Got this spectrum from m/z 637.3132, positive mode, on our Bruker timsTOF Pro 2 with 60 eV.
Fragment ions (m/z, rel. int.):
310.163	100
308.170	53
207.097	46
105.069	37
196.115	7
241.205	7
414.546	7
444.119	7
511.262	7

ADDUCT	[2M+Na]+
PRECURSOR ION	C34H50N2NaO4S2+
FORMULA	C17H25NO2S
RDBE	6
SMILES	Cc1sccc1CC(=O)N1CCC2(CCC(O)CC2)CC1
